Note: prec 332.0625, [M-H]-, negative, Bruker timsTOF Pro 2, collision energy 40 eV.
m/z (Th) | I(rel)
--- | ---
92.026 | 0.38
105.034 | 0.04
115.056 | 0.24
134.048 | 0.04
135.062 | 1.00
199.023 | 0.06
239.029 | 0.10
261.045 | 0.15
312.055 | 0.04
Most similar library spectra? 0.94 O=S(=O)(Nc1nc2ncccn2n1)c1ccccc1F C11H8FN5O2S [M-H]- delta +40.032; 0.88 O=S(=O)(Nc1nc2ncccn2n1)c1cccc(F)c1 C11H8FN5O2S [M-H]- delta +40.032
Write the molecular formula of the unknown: C14H12FN5O2S
Note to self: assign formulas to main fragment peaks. 312.055 C14H10N5O2S-, 135.062 C9H8F-, 115.056 C9H7-
Losses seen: FH (hydrogen fluoride) to 312.055
Assigned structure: O=S(=O)(Nc1nc2ncccn2n1)c1ccc(C2CC2)cc1F
